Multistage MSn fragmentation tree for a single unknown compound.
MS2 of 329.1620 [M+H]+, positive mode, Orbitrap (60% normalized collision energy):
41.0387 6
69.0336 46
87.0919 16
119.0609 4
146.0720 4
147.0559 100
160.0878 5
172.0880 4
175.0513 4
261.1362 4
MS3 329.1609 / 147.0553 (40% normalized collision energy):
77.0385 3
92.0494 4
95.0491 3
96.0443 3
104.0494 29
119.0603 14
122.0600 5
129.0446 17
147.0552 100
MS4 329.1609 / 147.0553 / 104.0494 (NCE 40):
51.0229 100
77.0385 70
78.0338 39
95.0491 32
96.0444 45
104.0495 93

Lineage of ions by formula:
C17H21N4O3+, minus C9H14N2O2 gives C8H7N2O+, minus CHNO gives C7H6N+
1. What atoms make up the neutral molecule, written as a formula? C17H20N4O3
2. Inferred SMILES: O=C1CC(C(=O)N2CCN(C(=O)C3CC3)CC2)c2cccnc2N1
